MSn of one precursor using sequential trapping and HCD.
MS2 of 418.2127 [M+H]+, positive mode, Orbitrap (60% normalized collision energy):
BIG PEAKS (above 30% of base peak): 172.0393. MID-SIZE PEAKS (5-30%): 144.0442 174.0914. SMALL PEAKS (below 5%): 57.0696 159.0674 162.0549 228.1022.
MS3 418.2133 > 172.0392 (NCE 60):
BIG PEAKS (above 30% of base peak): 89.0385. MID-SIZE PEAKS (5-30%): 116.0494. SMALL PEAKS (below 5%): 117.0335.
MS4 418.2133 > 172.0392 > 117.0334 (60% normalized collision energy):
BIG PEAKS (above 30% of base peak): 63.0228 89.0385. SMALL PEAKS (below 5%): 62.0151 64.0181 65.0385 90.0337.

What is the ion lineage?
C25H28N3O3+ -(C15H22N2O)-> C10H6NO2+ -(C2HNO)-> C8H5O+
1. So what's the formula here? C25H27N3O3
2. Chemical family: Organoheterocyclic compounds > Isoquinolines and derivatives > Isoquinolones and derivatives
3. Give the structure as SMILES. COc1ccc2[nH]cc(CCNC(=O)c3cn(CC(C)C)c(=O)c4ccccc34)c2c1
